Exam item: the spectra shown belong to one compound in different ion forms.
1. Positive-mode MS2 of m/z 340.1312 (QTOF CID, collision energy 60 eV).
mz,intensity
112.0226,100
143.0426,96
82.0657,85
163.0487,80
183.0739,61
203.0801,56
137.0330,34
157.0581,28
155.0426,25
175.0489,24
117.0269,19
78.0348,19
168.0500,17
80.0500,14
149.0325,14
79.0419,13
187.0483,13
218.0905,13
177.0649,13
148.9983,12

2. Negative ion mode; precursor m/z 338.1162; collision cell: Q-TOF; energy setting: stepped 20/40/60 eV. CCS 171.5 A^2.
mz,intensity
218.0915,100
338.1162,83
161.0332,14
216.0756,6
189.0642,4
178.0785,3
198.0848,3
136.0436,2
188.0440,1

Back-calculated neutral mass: 339.1239 from 340.1312 as [M+H]+, 339.1235 from 338.1162 as [M-H]-.
1. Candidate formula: C13H20F3N3O2S
2. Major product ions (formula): from the [M+H]+ precursor, 203.0801 C9H10F3N2+; 175.0489 C7H6F3N2+; 163.0487 C6H6F3N2+; 137.0330 C4H4F3N2+; 82.0657 C5H8N+
3. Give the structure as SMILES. C1CN(S(=O)(=O)CC(C)C)CCC1c1ncc(C(F)(F)F)[nH]1
